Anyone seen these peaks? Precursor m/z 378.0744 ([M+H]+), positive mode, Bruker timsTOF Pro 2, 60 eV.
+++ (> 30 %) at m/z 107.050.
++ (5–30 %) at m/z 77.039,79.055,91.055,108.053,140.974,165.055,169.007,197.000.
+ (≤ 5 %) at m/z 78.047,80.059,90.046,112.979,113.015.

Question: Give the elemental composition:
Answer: C18H16ClNO6
Question: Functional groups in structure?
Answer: carboxylic acid; amide; benzene ring; aryl chloride
Question: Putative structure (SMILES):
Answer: O=C(O)COc1cccc(CNC(=O)c2cc(Cl)c3c(c2)OCCO3)c1
